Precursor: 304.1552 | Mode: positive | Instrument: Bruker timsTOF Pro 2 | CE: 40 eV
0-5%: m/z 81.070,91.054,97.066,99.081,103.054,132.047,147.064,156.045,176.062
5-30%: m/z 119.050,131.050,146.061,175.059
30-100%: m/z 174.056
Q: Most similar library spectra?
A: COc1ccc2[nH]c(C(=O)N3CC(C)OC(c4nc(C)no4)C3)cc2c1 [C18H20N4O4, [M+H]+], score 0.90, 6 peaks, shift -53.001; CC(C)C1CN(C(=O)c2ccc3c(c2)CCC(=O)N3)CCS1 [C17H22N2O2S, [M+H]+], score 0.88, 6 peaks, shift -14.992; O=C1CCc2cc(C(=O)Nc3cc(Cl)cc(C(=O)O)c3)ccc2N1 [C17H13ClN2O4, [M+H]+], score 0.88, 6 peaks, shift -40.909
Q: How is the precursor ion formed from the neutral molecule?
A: [M+H]+
Q: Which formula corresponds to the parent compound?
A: C17H21NO4
Q: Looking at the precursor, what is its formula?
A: C17H22NO4+
Q: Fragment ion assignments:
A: 174.056 C10H8NO2+, 146.061 C9H8NO+, 131.050 C9H7O+, 119.050 C8H7O+, 91.054 C7H7+
Q: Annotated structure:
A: COCc1c(C(=O)NC2(C)CCOCC2)oc2ccccc12
